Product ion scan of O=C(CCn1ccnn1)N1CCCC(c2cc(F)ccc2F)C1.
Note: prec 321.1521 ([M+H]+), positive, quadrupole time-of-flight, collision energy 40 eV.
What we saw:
# over 30%
127.036,153.052,252.120
# 5 to 30%
179.067,181.083,196.094,224.089,224.126
